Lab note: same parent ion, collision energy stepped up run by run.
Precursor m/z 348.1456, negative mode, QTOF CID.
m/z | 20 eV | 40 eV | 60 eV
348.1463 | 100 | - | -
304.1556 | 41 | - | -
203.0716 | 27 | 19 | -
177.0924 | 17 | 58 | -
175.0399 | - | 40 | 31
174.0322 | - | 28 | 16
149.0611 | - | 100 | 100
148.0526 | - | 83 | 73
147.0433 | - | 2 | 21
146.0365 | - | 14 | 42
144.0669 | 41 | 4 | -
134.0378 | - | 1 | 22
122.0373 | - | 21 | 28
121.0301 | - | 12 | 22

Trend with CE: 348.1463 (C18H22NO6-) dominant early, 149.0611 (C9H9O2-) dominant late.
1. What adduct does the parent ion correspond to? [M-H]-
2. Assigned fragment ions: 304.1556 C17H22NO4-, 203.0716 C12H11O3-, 177.0924 C11H13O2-, 175.0399 C10H7O3-, 174.0322 C10H6O3-, 149.0611 C9H9O2-, 148.0526 C9H8O2-, 147.0433 C9H7O2-
3. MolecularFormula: C18H23NO6
4. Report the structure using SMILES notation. CCOc1cccc2c1OCC(C(=O)N1CCOC(CC(=O)O)C1)C2
